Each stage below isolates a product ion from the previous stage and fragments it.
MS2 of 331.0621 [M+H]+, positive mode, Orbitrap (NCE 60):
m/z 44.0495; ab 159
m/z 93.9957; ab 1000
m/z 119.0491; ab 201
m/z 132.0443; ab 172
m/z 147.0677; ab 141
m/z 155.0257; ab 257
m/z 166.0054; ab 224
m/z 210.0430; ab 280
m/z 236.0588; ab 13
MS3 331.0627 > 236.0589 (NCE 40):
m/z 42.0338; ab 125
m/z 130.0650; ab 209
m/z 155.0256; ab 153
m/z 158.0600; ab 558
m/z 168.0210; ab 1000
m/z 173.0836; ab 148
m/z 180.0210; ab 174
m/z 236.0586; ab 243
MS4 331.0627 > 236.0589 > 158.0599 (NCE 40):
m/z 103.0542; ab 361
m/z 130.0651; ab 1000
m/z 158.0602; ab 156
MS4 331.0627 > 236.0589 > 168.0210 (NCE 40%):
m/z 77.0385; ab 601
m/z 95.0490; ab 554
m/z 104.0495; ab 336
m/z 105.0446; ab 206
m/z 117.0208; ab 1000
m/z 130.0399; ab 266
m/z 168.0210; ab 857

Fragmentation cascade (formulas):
C12H16ClN4O3S+ -(CH5NO2S)-> C11H11ClN3O+
FORMULA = C12H15ClN4O3S
SMILES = CNS(=O)(=O)CCn1cc(-c2ccc(OC)cc2Cl)nn1
